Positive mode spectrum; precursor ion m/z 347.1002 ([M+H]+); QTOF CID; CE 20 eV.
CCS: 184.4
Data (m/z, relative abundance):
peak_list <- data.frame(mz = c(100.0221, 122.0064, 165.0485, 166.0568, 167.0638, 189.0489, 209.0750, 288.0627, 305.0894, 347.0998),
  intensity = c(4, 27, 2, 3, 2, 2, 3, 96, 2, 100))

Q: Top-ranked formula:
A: C16H18N4OS2
Q: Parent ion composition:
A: C16H19N4OS2+
Q: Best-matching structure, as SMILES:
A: s1cc(C)nc1C1(NC(C)=O)CCN(Cc2ccc(C#N)s2)C1
